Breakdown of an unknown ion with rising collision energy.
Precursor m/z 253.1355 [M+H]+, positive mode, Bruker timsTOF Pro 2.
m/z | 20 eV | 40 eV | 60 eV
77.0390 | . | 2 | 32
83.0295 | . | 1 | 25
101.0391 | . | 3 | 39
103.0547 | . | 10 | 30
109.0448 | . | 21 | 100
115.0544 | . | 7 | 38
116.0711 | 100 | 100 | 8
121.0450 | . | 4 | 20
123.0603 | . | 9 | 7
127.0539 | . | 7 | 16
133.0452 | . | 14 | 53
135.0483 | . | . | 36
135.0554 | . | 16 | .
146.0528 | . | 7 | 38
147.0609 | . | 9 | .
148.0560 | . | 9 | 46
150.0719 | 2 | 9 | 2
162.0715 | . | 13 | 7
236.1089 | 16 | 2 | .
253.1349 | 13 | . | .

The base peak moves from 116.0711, C5H10NO2+, at the lowest energy to 109.0448, C7H6F+, at the highest.
Fragments: 236.1089 C13H15FNO2+; 162.0715 C10H9FN+; 148.0560 C9H7FN+; 146.0528 C10H7F+; 135.0483 C8H6FN+; 133.0452 C9H6F+; 127.0539 C10H7+; 121.0450 C8H6F+
Formula: C13H17FN2O2
Smiles: COCC(=O)N1CCNC(c2cccc(F)c2)C1
